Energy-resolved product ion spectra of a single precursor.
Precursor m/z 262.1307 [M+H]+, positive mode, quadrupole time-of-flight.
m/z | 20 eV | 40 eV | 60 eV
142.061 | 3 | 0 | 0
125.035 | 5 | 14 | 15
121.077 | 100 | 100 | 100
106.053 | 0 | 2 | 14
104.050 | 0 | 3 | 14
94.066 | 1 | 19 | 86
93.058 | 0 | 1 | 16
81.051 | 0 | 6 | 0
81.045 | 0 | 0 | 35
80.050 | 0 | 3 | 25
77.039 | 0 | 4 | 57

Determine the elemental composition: C12H15N5O2
Best-matching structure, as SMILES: Cn1cc(C(=O)NC2CCCc3cn[nH]c32)[nH]c1=O
